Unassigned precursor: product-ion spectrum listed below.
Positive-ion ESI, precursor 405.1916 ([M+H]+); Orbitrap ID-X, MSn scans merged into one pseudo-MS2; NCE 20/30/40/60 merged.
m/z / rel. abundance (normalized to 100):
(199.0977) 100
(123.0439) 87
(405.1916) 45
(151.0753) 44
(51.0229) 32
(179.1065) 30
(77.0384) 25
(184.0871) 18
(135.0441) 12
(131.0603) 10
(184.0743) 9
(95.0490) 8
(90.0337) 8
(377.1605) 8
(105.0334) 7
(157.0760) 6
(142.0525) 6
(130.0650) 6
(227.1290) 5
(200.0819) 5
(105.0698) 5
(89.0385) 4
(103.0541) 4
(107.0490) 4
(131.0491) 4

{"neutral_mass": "404.1848", "formula": "C23H24N4O3", "smiles": "CCOc1ccc(Cc2nc(-c3cccc(-c4ccnn4C)c3)no2)cc1OCC", "name": "5-[(3,4-DIETHOXYPHENYL)METHYL]-3-[3-(1-METHYL-1H-PYRAZOL-5-YL)PHENYL]-1,2,4-OXADIAZOLE"}
